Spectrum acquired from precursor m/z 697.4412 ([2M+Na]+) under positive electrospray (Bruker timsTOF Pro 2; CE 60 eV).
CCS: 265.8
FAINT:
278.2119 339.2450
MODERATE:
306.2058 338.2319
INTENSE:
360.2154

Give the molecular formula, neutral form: C19H31NO4. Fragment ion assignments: 360.2154 C19H31NNaO4+, 306.2058 C18H28NO3+. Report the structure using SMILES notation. COC(=O)C1CCC(C(=O)N2CCOC3(CCCCCC3)C2)CC1. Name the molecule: methyl 4-{1-oxa-4-azaspiro[5.6]dodecane-4-carbonyl}cyclohexane-1-carboxylate.
